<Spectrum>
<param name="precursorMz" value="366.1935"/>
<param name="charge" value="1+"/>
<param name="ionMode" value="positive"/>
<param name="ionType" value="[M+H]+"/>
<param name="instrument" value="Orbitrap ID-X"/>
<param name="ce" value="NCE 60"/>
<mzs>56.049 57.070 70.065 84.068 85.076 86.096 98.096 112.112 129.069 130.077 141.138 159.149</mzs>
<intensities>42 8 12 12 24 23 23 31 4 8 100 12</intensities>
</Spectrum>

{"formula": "C19H28ClN3O2", "fragments": "141.138 C8H17N2+; 112.112 C7H14N+; 98.096 C6H12N+; 85.076 C4H9N2+; 56.049 C3H6N+", "smiles": "CC(C)(O)CN1CCN(C(=O)NC2CC(c3ccc(Cl)cc3)C2)CC1"}
